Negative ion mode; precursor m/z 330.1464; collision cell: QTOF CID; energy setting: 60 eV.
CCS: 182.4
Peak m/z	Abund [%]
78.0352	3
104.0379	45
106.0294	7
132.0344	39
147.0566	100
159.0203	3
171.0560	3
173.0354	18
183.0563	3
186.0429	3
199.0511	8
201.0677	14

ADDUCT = [M-H]-
FORMULA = C17H21N3O4
PRECURSOR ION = C17H20N3O4-
SMILES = Cc1nc2cc(NC(=O)CCC(=O)N3CCCOCC3)ccc2o1
NAME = N-(2-methyl-1,3-benzoxazol-5-yl)-4-(1,4-oxazepan-4-yl)-4-oxobutanamide
